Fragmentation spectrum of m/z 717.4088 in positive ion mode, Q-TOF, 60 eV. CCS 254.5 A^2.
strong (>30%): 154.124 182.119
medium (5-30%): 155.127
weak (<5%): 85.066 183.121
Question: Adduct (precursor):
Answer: [2M+H]+
Question: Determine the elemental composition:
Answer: C19H26N4O3
Question: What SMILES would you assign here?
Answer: CC(C)(C)C(=O)N1CCCC1C(=O)Nc1cccc(N2CCNC2=O)c1
Question: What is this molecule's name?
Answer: 1-(2,2-dimethylpropanoyl)-N-[3-(2-oxoimidazolidin-1-yl)phenyl]pyrrolidine-2-carboxamide
